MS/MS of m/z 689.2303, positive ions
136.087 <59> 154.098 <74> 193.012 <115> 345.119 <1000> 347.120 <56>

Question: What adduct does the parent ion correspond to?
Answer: [2M+H]+
Question: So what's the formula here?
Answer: C17H17FN4OS
Question: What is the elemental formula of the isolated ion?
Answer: C34H35F2N8O2S2+
Question: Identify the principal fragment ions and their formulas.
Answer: 345.119 C17H18FN4OS+, 193.012 C10H6FOS+, 136.087 C7H10N3+
Question: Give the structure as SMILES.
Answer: Cc1c(C(=O)NC2CCc3nnc(C)n3C2)sc2cccc(F)c12
Question: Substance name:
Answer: 4-fluoro-3-methyl-N-{3-methyl-5H,6H,7H,8H-[1,2,4]triazolo[4,3-a]pyridin-6-yl}-1-benzothiophene-2-carboxamide
Question: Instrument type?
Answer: Bruker timsTOF Pro 2
Question: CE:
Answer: 20/40/60 eV combined
Question: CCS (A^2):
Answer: 253.3
